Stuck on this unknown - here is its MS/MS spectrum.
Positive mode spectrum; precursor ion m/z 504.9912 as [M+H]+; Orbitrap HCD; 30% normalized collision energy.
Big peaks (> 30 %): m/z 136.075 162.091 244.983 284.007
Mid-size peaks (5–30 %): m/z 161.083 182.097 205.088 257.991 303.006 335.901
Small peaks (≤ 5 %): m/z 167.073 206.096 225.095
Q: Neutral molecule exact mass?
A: 503.9848
Q: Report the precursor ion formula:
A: C22H20Br2FN2O+
Q: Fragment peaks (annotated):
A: 284.007 C15H11BrN+, 244.983 C12H8BrN+, 182.097 C10H13FNO+, 162.091 C10H12NO+, 136.075 C8H10NO+
Q: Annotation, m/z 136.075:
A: C8H10NO+
Q: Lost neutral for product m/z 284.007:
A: C7H9BrFNO
Q: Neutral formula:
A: C22H19Br2FN2O
Q: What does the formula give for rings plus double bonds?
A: 13
Q: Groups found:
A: methoxy; aniline nitrogen; benzene ring; indole; aryl bromide
Q: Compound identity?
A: P7C3-A20
Q: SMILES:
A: COc1cccc(NCC(F)Cn2c3ccc(Br)cc3c3cc(Br)ccc32)c1
